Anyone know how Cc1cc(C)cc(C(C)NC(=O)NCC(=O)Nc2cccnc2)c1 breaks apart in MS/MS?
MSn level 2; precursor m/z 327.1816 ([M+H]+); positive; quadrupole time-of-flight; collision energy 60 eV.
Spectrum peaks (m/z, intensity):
|MZ|Abund|
|-----|-----|
|78.034|6|
|91.055|15|
|95.060|100|
|105.070|32|
|107.060|35|
|115.054|12|
|117.070|10|
|118.078|8|
|121.040|17|
|131.085|17|
|133.102|26|
